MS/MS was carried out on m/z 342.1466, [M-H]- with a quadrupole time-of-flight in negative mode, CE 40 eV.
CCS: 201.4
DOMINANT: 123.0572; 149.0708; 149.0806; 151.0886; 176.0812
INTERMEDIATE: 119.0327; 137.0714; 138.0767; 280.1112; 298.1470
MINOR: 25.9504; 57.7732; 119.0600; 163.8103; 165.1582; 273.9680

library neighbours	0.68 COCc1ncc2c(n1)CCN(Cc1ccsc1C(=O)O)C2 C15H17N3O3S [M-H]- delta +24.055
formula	C18H21N3O4
fragments	280.1112 C16H14N3O2-; 151.0886 C8H11N2O-; 137.0714 C7H9N2O-; 123.0572 C6H7N2O-
smiles	COCc1ncc2c(n1)CCN(C(C(=O)O)c1cccc(OC)c1)C2
